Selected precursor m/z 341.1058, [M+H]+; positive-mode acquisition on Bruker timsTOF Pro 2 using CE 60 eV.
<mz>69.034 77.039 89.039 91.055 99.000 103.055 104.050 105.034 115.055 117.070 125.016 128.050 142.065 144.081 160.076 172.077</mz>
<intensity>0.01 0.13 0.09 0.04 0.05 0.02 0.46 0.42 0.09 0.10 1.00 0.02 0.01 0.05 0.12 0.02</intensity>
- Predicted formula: C19H17ClN2O2
- Which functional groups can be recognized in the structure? amide, benzene ring, aryl chloride
- Can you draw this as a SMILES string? O=C(Cc1ccccc1Cl)NCCc1coc(-c2ccccc2)n1
